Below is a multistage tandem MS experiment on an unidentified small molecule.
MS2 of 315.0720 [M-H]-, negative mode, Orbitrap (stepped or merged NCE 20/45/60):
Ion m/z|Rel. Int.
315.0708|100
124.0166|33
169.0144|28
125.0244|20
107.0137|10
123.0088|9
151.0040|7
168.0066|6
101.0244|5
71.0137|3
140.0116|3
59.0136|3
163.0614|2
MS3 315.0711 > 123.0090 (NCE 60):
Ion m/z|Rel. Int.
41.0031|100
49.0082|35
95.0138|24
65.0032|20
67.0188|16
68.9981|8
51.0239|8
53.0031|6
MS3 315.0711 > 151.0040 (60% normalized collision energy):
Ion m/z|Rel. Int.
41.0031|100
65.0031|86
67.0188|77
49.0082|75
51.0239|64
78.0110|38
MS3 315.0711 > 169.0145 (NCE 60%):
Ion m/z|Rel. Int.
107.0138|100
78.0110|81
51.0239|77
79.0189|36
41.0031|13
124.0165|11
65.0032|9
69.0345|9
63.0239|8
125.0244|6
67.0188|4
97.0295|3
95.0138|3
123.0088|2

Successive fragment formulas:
C13H15O9- -(C7H12O6)-> C6H3O3-
C13H15O9- -(C6H12O5)-> C7H3O4-
C13H15O9- -(C6H10O4)-> C7H5O5-
Q: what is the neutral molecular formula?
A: C13H16O9
Q: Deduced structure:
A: O=C(OC1COC(CO)C(O)C1O)c1cc(O)c(O)c(O)c1
Q: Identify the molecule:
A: Ginnalin C
Q: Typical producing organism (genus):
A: Acer
